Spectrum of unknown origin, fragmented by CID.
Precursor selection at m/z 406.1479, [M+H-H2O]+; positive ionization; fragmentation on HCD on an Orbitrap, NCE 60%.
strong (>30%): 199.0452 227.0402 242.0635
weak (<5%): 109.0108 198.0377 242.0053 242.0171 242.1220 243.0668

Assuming [M+H-H2O]+, subtracting the adduct gives 406.1479 + 17.0033 = 423.1512 Da for the neutral.
86 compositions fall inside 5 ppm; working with C24H25NO4S (+1.8 ppm; RDBE 13).
Interpreting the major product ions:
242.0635 C14H12NOS+, loss of C10H12O2
109.0108 C6H5S+, loss of C18H19NO3
Substructures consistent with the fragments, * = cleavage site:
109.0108 *Sc1ccccc1*
Spectrum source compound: c1cc(OC)ccc1C(=O)CC(Sc1ccccc1N)c1ccc(OC)c(OC)c1, C24H25NO4S.
